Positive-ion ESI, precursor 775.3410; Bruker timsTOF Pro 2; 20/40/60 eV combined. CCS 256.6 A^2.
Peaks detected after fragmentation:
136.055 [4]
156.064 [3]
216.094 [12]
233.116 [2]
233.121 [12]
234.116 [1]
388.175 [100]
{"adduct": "[2M+H]+", "neutral_mass": "387.1671", "formula": "C20H20F3N5", "fragments": "388.175 C20H21F3N5+, 233.121 C12H14FN4+, 216.094 C12H11FN3+, 156.064 C8H8F2N+, 136.055 C8H7FN+", "smiles": "CC(NC1CCc2nnc(-c3ccc(F)cc3)n2C1)c1ccc(C(F)F)nc1"}
